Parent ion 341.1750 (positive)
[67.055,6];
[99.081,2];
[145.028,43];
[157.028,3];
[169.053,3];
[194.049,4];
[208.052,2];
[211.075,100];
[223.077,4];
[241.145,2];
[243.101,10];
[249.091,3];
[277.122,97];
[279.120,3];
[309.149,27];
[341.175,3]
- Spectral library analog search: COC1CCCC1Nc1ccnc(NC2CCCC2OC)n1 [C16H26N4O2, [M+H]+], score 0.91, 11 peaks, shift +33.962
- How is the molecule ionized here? [M+H]+
- Formula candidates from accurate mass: C21H24O4 (+0.8 ppm), C19H26F2OS (+1.4 ppm), C16H25ClN4O2 (+3.3 ppm), C11H25FN6O3S (-4.6 ppm), C15H33O2PS2 (+5.2 ppm); 46 CHNOPSFCl formulas within 10 ppm
- Chemical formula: C16H25ClN4O2
- Annotated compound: 5-chloro-N2-[(1RS&,2RS&)-2-methoxycyclopentyl]-N4-[(1RS,2RS)-2-methoxycyclopentyl]pyrimidine-2,4-diamine
- Tentative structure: COC1CCCC1Nc1ncc(Cl)c(NC2CCCC2OC)n1
- Instrument: Bruker timsTOF Pro 2
- Collision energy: 40 eV
- Collision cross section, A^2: 185.8
